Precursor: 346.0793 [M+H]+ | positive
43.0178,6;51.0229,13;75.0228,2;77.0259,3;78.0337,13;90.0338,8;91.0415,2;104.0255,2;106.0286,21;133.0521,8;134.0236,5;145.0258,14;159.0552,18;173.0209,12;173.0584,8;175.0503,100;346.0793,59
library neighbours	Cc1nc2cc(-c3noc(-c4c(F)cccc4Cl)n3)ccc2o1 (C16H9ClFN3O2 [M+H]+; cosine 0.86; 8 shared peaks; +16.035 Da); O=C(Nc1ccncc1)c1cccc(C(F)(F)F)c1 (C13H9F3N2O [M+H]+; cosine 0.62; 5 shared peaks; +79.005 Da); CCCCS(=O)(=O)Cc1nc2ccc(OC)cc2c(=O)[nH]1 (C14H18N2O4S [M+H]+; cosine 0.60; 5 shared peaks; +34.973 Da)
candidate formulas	C11H12FN5O7 (-0.2 ppm), C16H21Cl2NOS (-0.2 ppm), C9H14F3N5O4S (+0.5 ppm), C17H10F3N3O2 (-1.4 ppm), C12H16N3O7P (-1.6 ppm); 49 CHNOPSFCl formulas within 5 ppm
formula	C17H10F3N3O2
fragments	173.0584 C9H7N3O+; 145.0258 C7H4F3+; 133.0521 C8H7NO+; 90.0338 C6H4N+
smiles	Cc1nc2cc(-c3noc(-c4ccccc4C(F)(F)F)n3)ccc2o1
instrument	Orbitrap ID-X, MSn scans merged into one pseudo-MS2
collision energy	merged NCE 20/40/60
